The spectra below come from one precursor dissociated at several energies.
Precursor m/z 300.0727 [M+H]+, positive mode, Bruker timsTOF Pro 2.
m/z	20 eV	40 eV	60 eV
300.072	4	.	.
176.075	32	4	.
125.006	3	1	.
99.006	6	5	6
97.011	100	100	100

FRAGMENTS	176.075 C7H14NO2S+, 97.011 C5H5S+
FORMULA	C13H17NO3S2
SMILES	C1CC1N(C(=O)Cc1cccs1)C1CCS(=O)(=O)C1
